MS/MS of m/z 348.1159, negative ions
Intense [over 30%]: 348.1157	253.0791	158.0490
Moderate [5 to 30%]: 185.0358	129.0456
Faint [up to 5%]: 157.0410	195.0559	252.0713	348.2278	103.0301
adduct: [M-H]-
neutral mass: 349.1227
formula: C20H16FN3O2
groups: amide, nitrile, benzene ring, pyridine, aryl fluoride
smiles: N#CCCCC(=O)Nc1ccc(Oc2ccc(F)cc2)c2ccncc12
instrument: Bruker timsTOF Pro 2
collision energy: 20/40/60 eV combined
ccs: 188.7
